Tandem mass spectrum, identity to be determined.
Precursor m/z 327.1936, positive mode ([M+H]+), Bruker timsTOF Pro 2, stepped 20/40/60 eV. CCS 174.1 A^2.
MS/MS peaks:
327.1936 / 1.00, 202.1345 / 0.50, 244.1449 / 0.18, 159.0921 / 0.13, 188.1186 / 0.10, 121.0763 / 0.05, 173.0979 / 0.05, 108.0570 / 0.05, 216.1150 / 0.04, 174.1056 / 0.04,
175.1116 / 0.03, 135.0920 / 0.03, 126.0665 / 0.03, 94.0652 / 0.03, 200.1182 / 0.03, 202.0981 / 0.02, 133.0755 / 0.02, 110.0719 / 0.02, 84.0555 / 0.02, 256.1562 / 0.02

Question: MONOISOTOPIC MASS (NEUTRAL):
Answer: 326.1855
Question: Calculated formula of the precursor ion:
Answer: C17H23N6O+
Question: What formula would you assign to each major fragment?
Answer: 244.1449 C14H18N3O+; 216.1150 C12H14N3O+; 202.1345 C12H16N3+; 188.1186 C11H14N3+; 159.0921 C10H11N2+; 121.0763 C7H9N2+; 108.0570 C5H6N3+
Question: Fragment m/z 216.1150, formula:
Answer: C12H14N3O+
Question: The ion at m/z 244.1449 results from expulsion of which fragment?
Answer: C3H5N3
Question: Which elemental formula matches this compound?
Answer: C17H22N6O
Question: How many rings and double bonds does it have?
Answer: 10
Question: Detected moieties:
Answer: aniline nitrogen, morpholine, pyrimidine
Question: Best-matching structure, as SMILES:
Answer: Cn1cnnc1C1CN(c2nc(C3CC3)nc3c2CCC3)CCO1
